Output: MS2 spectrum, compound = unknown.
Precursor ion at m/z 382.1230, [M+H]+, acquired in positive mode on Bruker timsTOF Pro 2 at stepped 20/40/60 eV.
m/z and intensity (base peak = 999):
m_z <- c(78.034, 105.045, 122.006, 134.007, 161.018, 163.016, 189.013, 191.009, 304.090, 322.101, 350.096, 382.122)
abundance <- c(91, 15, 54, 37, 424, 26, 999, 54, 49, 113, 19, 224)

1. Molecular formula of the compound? C20H19N3O3S
2. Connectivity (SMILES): CCC(C(=O)OC)N(C(=O)c1csc(-c2ccccn2)n1)c1ccccc1
